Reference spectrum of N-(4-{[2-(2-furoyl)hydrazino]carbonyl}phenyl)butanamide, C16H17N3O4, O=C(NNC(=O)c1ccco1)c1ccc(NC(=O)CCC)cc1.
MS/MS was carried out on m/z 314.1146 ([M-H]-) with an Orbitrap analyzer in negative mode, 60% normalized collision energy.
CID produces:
41.9980 100 <CNO->, 162.0916 24 <C10H12NO->, 92.0499 17 <C6H6N->, 133.0401 12 <C7H5N2O->, 203.0817 4 <C11H11N2O2->, 125.0349 4 <C5H5N2O2->, 104.0499 3 <C7H6N->, 79.0183 3 <C5H3O->, 67.0183 3 <C4H3O->, 174.0915 3 <C11H12NO->, 105.0452 2 <C6H5N2->, 69.0340 2 <C4H5O->
